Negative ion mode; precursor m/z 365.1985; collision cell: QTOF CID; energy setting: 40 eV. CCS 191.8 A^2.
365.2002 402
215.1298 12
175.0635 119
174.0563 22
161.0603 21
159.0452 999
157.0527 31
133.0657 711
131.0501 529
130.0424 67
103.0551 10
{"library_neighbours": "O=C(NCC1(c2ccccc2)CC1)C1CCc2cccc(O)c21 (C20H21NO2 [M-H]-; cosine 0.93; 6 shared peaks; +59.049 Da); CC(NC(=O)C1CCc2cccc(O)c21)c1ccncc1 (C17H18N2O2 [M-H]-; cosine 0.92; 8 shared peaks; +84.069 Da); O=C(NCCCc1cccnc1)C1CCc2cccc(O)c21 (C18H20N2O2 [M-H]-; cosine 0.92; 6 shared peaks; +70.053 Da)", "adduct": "[M-H]-", "formula": "C21H26N4O2", "smiles": "CN1CCN(c2ncccc2CNC(=O)C2CCc3cccc(O)c32)CC1"}
